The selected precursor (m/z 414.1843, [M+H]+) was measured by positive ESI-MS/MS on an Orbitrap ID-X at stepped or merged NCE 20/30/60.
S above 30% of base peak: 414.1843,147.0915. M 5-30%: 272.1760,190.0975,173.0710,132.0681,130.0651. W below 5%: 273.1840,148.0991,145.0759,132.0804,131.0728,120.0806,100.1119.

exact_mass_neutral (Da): 413.1773. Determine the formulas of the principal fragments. 272.1760 C16H22N3O+, 190.0975 C10H12N3O+, 173.0710 C10H9N2O+, 148.0991 C9H12N2+, 147.0915 C9H11N2+, 132.0804 C9H10N+, 132.0681 C8H8N2+, 130.0651 C9H8N+. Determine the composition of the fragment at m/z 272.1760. C16H22N3O+. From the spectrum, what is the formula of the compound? C22H27N3O3S. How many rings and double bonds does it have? 11. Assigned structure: O=C(Nc1ccc2c(c1)CCCN2S(=O)(=O)c1ccccc1)NC1CCCCC1.
